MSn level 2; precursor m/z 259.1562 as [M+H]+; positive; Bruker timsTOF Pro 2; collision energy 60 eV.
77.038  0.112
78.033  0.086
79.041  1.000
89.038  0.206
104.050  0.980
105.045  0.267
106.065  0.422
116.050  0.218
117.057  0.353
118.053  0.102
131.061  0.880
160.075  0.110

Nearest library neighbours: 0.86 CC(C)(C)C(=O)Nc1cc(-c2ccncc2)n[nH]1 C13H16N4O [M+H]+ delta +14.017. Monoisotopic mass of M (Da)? 258.1481. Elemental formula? C14H18N4O. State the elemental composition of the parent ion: C14H19N4O+. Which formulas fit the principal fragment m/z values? 79.041 C5H5N+; 78.033 C5H4N+. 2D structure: CC(C)CCC(=O)Nc1cc(-c2ccncc2)n[nH]1.
